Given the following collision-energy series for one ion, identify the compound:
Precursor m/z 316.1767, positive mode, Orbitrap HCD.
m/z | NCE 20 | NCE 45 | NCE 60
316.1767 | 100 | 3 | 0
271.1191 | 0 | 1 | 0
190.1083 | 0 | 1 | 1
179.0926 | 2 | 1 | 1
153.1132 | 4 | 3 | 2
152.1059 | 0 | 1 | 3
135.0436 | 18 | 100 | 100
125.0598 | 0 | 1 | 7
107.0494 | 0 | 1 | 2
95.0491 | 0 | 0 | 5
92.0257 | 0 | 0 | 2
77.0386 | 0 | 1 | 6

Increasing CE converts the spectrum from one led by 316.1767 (C16H22N5O2+) to one led by 135.0436 (C8H7O2+).
1. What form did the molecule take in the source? [M+H]+
2. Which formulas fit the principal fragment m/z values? 135.0436 C8H7O2+
3. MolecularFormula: C16H21N5O2
4. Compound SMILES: COc1ccc(C(=O)Nc2cnc(N(C)C)nc2N(C)C)cc1
